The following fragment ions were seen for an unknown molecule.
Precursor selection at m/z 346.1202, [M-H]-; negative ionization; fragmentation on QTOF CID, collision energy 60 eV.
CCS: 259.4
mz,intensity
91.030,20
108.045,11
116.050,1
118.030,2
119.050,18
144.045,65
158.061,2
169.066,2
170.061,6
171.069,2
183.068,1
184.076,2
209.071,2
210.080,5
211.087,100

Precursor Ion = C20H16N3O3-
Fragments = 211.087 C13H11N2O-, 170.061 C11H8NO-, 119.050 C8H7O-, 108.045 C6H6NO-, 91.030 C5H3N2-
Formula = C20H17N3O3
Rdbe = 14
Smiles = Cc1ccc(C(=O)Nc2cccc(-c3ccc4c(c3)CCO4)n2)c(=O)[nH]1
